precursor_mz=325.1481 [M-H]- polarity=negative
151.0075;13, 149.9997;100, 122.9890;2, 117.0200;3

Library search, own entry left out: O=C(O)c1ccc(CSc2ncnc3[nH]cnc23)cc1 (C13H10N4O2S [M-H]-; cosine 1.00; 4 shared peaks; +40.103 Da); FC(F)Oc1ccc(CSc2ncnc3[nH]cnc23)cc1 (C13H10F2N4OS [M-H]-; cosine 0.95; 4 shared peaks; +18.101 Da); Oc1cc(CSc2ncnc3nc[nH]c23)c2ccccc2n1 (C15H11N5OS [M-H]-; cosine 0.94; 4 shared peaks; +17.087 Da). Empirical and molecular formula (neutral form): C18H22N4S. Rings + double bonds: 10. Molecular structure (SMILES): Cc1cc(C(C)(C)C)cc(C)c1CSc1ncnc2nc[nH]c12. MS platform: Orbitrap ID-X. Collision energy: NCE 60%.
